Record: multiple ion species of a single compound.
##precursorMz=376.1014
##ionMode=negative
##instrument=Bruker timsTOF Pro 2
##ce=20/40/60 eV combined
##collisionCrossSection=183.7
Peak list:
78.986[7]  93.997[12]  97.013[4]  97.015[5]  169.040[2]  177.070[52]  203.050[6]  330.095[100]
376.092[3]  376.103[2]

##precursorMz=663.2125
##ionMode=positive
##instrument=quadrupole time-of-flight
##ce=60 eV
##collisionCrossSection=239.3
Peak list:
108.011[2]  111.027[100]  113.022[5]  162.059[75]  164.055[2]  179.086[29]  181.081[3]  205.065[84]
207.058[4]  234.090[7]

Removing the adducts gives 331.1032 from 376.1014 as [M+HCOO]-, 331.1026 from 663.2125 as [2M+H]+.
{"formula": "C13H21N3O3S2", "fragments": "from the [M+HCOO]- precursor, 330.095 C13H20N3O3S2-, 203.050 C7H11N2O3S-, 177.070 C6H13N2O2S-, 93.997 CH4NO2S-, 78.986 CH3O2S-", "smiles": "Cc1ccsc1CNC(=O)NC1CCCN(S(C)(=O)=O)C1"}
